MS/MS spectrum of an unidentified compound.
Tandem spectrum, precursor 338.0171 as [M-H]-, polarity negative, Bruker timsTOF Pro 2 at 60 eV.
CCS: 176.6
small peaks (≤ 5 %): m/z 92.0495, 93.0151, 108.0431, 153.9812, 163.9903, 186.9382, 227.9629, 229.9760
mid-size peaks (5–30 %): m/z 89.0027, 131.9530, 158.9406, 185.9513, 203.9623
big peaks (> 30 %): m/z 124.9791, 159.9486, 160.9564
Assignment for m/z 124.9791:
C6H2ClO-
Formula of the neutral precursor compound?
C13H13Cl2F2NO3
Anyone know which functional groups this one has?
amide, phenol, alcohol, benzene ring, piperidine, aryl chloride
Propose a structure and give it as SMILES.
O=C(c1cc(Cl)cc(Cl)c1O)N1CCC(O)(C(F)F)CC1
